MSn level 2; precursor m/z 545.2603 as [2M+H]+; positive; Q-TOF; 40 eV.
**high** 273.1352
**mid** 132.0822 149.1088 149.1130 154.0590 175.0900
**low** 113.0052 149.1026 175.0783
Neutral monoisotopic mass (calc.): 272.1273. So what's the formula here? C14H16N4O2. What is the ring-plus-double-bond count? 9. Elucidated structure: Cc1cc(NC(=O)N2CCCC2c2cccnc2)no1.
